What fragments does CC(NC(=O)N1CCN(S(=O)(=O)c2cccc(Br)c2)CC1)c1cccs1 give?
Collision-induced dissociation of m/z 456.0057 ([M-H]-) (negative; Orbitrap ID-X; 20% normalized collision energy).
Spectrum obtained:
m/z 305.063;67 302.980;1000 269.059;23
